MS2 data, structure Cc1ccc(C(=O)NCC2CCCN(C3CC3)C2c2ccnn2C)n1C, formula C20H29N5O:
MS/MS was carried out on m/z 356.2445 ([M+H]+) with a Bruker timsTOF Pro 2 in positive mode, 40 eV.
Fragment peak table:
strong (>30%): 122.0607 [C7H8NO+] 149.1080 [C9H13N2+]
medium (5-30%): 95.0615 [C5H7N2+] 135.0923 [C8H11N2+] 136.1128 [C9H14N+] 206.1658 [C12H20N3+]
weak (<5%): 83.0613 [C4H7N2+] 94.0661 [C6H8N+] 110.0974 [C7H12N+] 121.0775 [C7H9N2+] 161.1080 [C10H13N2+]
Ion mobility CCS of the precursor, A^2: 190.1
